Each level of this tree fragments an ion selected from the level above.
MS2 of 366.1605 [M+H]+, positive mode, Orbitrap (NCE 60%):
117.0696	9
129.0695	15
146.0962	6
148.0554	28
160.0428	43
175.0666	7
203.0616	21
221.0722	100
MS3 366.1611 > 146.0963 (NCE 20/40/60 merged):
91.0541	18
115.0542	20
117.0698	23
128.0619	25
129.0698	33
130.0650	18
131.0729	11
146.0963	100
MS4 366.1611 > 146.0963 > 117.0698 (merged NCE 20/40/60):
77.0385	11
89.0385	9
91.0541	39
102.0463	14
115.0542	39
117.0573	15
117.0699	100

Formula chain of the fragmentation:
C21H21FN3O2+ -(C11H9FN2O2)-> C10H12N+ -(CH3N)-> C9H9+
Which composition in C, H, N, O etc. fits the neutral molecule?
C21H20FN3O2
2D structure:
Cc1cc(F)ccc1-n1ccc(C(=O)N2CCc3ccccc3C2CO)n1
